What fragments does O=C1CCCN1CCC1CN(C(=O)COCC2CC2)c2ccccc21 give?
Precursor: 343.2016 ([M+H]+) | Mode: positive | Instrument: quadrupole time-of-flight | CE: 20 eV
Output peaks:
Minor (<5%) at m/z 301.154 [C17H21N2O3+].
Moderate (5-30%) at m/z 186.092 [C12H12NO+] / 243.150 [C15H19N2O+] / 271.145 [C16H19N2O2+] / 285.196 [C18H25N2O+].
Major (>30%) at m/z 231.150 [C14H19N2O+] / 289.155 [C16H21N2O3+] / 343.202 [C20H27N2O3+].
